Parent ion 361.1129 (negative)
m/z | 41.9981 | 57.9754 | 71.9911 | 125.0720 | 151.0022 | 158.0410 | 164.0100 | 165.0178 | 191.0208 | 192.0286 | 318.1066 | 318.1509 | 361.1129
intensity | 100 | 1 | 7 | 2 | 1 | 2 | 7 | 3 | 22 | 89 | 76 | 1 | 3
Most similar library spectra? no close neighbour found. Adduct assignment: [M-H]-. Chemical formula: C17H19FN4O2S. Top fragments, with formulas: 318.1066 C16H17FN3OS-, 192.0286 C10H7FNS-, 191.0208 C10H6FNS-, 41.9981 CNO-. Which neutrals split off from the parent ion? CHNO (isocyanic acid) to 318.1066. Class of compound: Thiophene carboxylic acids and derivatives. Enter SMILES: NC(=O)Nc1cc(-c2cccc(F)c2)sc1C(=O)NC1CCCNC1. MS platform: Orbitrap ID-X, MSn scans merged into one pseudo-MS2. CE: NCE 15/20/40/60 merged.
